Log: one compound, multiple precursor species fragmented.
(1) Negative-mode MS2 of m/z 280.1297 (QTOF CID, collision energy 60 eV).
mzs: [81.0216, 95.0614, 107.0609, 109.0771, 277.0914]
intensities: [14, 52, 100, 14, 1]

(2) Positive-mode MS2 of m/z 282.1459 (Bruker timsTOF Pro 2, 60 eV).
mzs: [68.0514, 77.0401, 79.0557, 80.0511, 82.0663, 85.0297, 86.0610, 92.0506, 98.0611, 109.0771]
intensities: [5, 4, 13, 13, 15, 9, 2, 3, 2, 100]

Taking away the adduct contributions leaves 281.1370 from 280.1297 as [M-H]-; 281.1386 from 282.1459 as [M+H]+.
1. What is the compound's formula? C13H19N3O4
2. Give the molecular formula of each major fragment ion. from the [M+H]+ precursor, 109.0771 C6H9N2+, 85.0297 C4H5O2+, 82.0663 C5H8N+, 80.0511 C5H6N+, 79.0557 C6H7+
3. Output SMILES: Cc1cc(C)n(CC(=O)N2CCOC(CC(=O)O)C2)n1
